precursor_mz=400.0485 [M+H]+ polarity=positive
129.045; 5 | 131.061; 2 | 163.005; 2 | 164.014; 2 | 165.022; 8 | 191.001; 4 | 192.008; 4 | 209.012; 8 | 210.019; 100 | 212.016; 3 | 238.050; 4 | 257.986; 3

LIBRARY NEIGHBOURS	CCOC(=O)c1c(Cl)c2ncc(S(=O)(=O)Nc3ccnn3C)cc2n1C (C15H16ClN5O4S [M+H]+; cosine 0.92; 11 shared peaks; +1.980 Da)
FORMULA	C14H14ClN5O5S
SMILES	CCOC(=O)c1c(Cl)c2ncc(S(=O)(=O)Nc3noc(C)n3)cc2n1C
NAME	ethyl 3-chloro-1-methyl-6-[(5-methyl-1,2,4-oxadiazol-3-yl)sulfamoyl]-1H-pyrrolo[3,2-b]pyridine-2-carboxylate
INSTRUMENT	Bruker timsTOF Pro 2
COLLISION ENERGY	60 eV
CCS	190.0
